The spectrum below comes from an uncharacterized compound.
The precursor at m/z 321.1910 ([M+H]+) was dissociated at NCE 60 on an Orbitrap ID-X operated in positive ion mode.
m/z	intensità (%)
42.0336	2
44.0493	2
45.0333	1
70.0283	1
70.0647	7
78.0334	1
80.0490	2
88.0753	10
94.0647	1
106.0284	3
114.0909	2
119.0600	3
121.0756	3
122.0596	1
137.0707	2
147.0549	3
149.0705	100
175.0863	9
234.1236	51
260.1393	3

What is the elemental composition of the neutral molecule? C16H24N4O3
Candidate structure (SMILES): O=C(c1ccc(N2CCN(CCO)CC2)nc1)N1CCOCC1
